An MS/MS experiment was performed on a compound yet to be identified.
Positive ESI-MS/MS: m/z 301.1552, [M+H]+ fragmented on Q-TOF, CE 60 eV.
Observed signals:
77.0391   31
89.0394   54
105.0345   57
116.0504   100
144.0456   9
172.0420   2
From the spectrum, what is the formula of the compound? C17H20N2O3. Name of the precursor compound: [1-(5-phenyl-1,3-oxazole-4-carbonyl)azepan-3-yl]methanol. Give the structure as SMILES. O=C(c1ncoc1-c1ccccc1)N1CCCCC(CO)C1.
